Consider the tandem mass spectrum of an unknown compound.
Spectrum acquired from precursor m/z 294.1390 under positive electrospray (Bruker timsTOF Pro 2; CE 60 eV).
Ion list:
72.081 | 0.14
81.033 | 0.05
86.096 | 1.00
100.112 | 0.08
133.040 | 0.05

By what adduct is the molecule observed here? [M+H]+
MolecularFormula: C13H19N5OS
2D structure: CCN(CC)CCSc1nnnn1-c1ccc(O)cc1
